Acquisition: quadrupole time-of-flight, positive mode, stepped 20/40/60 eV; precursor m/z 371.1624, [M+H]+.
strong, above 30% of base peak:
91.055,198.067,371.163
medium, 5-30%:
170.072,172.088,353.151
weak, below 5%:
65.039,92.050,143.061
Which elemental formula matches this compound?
C21H18N6O
Resolved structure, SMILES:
c1(C(=O)Nc2ccn(Cc3ccccc3)n2)ccc(Nc2ncccn2)cc1
